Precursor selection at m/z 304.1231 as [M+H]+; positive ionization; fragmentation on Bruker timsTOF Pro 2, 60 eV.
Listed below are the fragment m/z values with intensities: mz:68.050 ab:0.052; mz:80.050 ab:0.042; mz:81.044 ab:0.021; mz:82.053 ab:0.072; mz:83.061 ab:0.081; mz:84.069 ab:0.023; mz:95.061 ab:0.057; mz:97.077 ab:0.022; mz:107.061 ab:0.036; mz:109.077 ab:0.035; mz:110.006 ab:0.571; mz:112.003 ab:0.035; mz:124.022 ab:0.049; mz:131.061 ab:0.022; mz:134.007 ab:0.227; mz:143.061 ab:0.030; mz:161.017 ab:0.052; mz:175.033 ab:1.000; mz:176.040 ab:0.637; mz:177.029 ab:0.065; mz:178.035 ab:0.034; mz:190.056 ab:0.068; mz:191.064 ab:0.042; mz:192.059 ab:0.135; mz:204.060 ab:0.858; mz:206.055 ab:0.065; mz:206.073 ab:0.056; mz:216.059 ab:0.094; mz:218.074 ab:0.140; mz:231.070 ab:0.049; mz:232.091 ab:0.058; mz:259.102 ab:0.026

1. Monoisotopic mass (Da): 303.1154
2. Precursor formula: C14H18N5OS+
3. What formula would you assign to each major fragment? 218.074 C11H12N3S+, 216.059 C11H10N3S+, 204.060 C10H10N3S+, 192.059 C9H10N3S+, 176.040 C9H8N2S+, 175.033 C9H7N2S+, 83.061 C4H7N2+, 82.053 C4H6N2+
4. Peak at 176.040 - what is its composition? C9H8N2S+
5. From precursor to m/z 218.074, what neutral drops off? C3H6N2O
6. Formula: C14H17N5OS
7. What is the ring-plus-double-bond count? 9
8. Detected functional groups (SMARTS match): amide, secondary amine, piperazine, thiophene, pyrimidine
9. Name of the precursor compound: 4-[6-methyl-2-(thiophen-2-yl)pyrimidin-4-yl]piperazine-2-carboxamide
10. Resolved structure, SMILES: c1ccsc1-c1nc(C)cc(N2CCNC(C(N)=O)C2)n1
